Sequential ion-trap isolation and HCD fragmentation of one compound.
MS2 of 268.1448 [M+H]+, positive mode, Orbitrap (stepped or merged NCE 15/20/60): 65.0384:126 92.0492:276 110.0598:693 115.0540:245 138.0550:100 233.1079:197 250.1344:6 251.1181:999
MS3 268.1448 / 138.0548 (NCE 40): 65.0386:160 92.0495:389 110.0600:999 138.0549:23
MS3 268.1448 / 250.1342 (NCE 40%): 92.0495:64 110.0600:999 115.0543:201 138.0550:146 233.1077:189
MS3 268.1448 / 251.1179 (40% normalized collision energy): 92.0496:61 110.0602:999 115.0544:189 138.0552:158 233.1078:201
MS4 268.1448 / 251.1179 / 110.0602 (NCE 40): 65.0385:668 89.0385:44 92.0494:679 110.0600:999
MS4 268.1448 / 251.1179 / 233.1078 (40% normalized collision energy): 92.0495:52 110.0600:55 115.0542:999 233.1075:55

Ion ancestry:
C16H18N3O+, minus H2O gives C16H16N3+
C16H18N3O+, minus H3N gives C16H15N2O+, minus H2O gives C16H13N2+
1. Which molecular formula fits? C16H17N3O
2. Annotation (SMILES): Cc1cccc(C(=O)NC2Cc3ccccc3C2N)n1
3. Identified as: N-[(1R,2R)-1-amino-2,3-dihydro-1H-inden-2-yl]-6-methylpyridine-2-carboxamide
